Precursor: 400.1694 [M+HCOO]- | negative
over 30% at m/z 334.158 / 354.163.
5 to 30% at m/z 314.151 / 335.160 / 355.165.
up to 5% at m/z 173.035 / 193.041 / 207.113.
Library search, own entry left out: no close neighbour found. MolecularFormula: C17H23F2N3O3. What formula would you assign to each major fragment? 354.163 C17H22F2N3O3-; 334.158 C17H21FN3O3-; 314.151 C17H20N3O3-. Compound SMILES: CC1(C2CC2)CN(C(=O)NCc2ccncc2OCC(F)F)CCO1. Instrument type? Bruker timsTOF Pro 2. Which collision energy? 20 eV. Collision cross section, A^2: 206.3.
